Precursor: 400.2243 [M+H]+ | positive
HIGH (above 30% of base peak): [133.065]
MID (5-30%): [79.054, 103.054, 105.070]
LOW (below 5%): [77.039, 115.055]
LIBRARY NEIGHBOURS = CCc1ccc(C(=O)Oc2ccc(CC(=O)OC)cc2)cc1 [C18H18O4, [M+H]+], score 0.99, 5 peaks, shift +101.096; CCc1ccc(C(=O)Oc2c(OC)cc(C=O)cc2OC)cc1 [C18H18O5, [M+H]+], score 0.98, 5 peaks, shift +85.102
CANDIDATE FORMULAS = C18H36F2NO2PS (-0.6 ppm), C21H34ClNO4 (-1.5 ppm), C20H34FN3S2 (-2.0 ppm), C22H29N3O4 (+3.0 ppm), C22H32F3NS (-9.3 ppm); 64 CHNOPSFCl formulas within 10 ppm
FORMULA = C22H29N3O4
DIAGNOSTIC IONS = 77.039 = phenyl
SMILES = CCOC1(c2nc(C3CCCO3)no2)CCN(Cc2ccc3c(c2)CCO3)CC1
INSTRUMENT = Bruker timsTOF Pro 2
COLLISION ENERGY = 60 eV
CCS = 199.5
